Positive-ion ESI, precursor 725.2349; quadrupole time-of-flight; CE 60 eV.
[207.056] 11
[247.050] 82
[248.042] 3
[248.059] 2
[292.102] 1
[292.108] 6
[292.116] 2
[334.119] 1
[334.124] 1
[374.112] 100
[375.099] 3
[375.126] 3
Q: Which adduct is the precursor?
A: [2M+Na]+
Q: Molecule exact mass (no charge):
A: 351.1230
Q: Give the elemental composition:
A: C16H18FN3O5
Q: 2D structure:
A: O=C(O)CC1COCCN1C(=O)c1cc(N2CCNC2=O)ccc1F
Q: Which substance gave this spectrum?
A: 2-{4-[2-fluoro-5-(2-oxoimidazolidin-1-yl)benzoyl]morpholin-3-yl}acetic acid
